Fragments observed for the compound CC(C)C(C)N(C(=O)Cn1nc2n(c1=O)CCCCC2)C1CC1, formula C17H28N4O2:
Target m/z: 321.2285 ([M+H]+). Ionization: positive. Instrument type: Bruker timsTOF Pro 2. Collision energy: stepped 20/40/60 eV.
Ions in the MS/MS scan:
+++ [30-100%]	166.0980; 321.2290
++ [5-30%]	251.1506; 96.0811; 194.0926
+ [0-5%]	154.0980
CCS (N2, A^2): 179.8
